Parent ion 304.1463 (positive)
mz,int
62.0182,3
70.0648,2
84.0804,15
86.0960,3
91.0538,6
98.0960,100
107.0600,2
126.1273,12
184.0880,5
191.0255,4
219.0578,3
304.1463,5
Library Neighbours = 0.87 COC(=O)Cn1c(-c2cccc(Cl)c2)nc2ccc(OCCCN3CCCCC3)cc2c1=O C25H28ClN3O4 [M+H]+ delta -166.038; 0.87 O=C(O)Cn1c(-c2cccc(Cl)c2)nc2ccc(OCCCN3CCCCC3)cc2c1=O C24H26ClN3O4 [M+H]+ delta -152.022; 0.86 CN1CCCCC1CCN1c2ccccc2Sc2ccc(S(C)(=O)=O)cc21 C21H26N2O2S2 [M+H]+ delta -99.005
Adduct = [M+H]+
Neutral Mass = 303.1390
Formula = C18H22ClNO
Precursor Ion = C18H23ClNO+
Fragments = 191.0255 C11H8ClO+; 126.1273 C8H16N+; 98.0960 C6H12N+; 84.0804 C5H10N+
Diagnostic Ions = 84.0804 = tetrahydropyridinium (piperidine type)
Groups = tertiary amine, benzene ring, piperidine, aryl chloride
Smiles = Clc1ccc(OCCCN2CCCCC2)c2ccccc12
Instrument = Orbitrap ID-X
Collision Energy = NCE 45%
